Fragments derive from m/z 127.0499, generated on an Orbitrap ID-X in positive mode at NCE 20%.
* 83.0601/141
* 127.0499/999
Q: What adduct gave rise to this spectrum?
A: [M+H]+
Q: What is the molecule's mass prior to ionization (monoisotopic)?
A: 126.0429
Q: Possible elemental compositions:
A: C5H6N2O2 (-2.4 ppm)
Q: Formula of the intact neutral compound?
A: C5H6N2O2
Q: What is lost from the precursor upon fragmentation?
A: CO2 (carbon dioxide) to 83.0601
Q: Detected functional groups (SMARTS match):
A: carboxylic acid; imidazole
Q: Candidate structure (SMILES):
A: Cn1cncc1C(=O)O
